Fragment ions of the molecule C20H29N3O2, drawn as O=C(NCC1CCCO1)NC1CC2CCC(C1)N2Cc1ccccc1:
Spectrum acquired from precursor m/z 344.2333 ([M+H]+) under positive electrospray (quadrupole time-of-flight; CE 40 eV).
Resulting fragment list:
344.234 3 C20H30N3O2+
243.150 56 C15H19N2O+
217.170 2 C14H21N2+
200.144 100 C14H18N+
91.055 85 C7H7+
Collision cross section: 184.6
